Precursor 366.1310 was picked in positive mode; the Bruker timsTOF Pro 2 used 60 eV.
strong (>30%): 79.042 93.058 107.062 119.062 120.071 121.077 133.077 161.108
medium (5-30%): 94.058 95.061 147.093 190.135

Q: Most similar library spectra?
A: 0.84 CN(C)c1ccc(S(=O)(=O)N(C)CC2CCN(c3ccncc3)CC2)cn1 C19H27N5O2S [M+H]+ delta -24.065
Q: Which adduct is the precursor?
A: [M+H]+
Q: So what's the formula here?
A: C17H23N3O2S2
Q: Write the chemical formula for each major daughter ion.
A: 161.108 C10H13N2+; 147.093 C9H11N2+; 133.077 C8H9N2+; 121.077 C7H9N2+; 119.062 C7H7N2+; 107.062 C6H7N2+; 93.058 C6H7N+; 79.042 C5H5N+
Q: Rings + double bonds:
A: 8
Q: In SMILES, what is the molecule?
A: Cc1cc(S(=O)(=O)NCC2CCN(c3ccncc3)CC2)sc1C
